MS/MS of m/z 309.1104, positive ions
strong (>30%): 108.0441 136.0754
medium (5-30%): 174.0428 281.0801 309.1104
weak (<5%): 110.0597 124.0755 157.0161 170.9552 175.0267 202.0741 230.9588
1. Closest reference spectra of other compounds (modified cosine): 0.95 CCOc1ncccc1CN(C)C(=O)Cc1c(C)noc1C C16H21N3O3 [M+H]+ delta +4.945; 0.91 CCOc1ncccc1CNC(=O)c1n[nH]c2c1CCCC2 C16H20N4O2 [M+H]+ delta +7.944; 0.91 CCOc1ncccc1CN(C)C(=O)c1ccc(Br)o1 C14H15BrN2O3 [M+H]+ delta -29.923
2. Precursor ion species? [M+H]+
3. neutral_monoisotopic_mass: 308.1040
4. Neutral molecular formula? C14H17ClN4O2
5. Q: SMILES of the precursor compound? C(=O)(NCc1cccnc1OCC)c1nn(CC)cc1Cl
6. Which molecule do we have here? 4-CHLORO-N-[(2-ETHOXYPYRIDIN-3-YL)METHYL]-1-ETHYL-1H-PYRAZOLE-3-CARBOXAMIDE
7. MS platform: Orbitrap ID-X
8. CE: NCE 20
